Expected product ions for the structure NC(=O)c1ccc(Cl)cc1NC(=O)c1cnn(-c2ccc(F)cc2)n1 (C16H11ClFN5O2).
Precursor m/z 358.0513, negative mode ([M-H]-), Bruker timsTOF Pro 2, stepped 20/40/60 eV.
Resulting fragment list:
mass_to_charge:358.0516; h:100
mass_to_charge:110.0416; h:76
mass_to_charge:194.9970; h:74
mass_to_charge:135.0364; h:63
mass_to_charge:340.0428; h:44
mass_to_charge:162.0474; h:39
mass_to_charge:177.9947; h:10
mass_to_charge:149.9994; h:4
Collision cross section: 181.0
